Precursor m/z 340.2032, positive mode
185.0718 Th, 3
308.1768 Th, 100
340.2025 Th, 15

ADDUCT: [M+H]+
CANDIDATE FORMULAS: C12H27ClFN7O (+2.8 ppm), C20H25N3O2 (+3.7 ppm), C17H29ClF3N (+5.5 ppm), C15H26ClN7 (+6.2 ppm), C14H30FN3O3S (-9.6 ppm); 27 CHNOPSFCl formulas within 10 ppm
FORMULA: C20H25N3O2
RDBE: 10
SMILES: COCc1c(C(=O)N2CCCC3CCCC32)cnn1-c1ccccc1
INSTRUMENT: Bruker timsTOF Pro 2
COLLISION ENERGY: 20 eV
CCS: 184.3
